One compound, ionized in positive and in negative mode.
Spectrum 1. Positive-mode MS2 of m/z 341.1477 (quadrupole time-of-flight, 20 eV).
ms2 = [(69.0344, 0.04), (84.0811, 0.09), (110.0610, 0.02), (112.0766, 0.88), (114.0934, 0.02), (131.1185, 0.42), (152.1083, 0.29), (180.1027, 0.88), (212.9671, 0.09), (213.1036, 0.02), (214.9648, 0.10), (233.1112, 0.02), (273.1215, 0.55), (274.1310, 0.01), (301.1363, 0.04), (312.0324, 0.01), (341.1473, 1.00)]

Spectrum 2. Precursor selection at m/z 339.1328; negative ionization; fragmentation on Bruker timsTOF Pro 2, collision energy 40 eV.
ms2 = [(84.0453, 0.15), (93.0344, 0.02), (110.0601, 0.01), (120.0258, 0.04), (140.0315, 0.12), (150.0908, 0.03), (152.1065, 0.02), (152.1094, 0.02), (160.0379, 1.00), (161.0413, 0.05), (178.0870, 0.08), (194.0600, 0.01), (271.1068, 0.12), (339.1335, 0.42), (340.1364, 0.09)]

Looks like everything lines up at 340.1404 from 341.1477 as [M+H]+, 340.1401 from 339.1328 as [M-H]- neutral.
Which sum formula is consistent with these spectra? C17H19F3N2O2
Dominant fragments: from the [M+H]+ precursor, 301.1363 C17H18FN2O2+; 273.1215 C13H16F3N2O+; 180.1027 C10H14NO2+; 112.0766 C6H10NO+; 84.0811 C5H10N+
Predicted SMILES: O=C(Nc1ccccc1C(F)(F)F)C1CCN(C(=O)C2CC2)CC1
